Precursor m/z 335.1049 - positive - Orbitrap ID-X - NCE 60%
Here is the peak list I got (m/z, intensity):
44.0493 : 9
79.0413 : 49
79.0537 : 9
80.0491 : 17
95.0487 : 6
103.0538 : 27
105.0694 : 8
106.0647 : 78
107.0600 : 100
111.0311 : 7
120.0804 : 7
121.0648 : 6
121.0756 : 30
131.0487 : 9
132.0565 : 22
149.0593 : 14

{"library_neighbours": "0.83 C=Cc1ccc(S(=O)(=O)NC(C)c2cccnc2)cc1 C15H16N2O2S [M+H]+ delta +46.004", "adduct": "[M+H]+", "candidate_formulas": "C9H13ClF2N10 (-1.5 ppm), C17H19O5P (+1.8 ppm), C16H18N2O4S (-3.3 ppm), C8H20ClFN6O3S (-4.2 ppm); 42 CHNOPSFCl formulas within 5 ppm", "formula": "C16H18N2O4S", "fragments": "121.0756 C7H9N2+; 107.0600 C6H7N2+; 106.0647 C7H8N+; 103.0538 C8H7+; 79.0413 C5H5N+", "smiles": "CCc1ccc(S(=O)(=O)NC(C)c2cccnc2)cc1C(=O)O"}
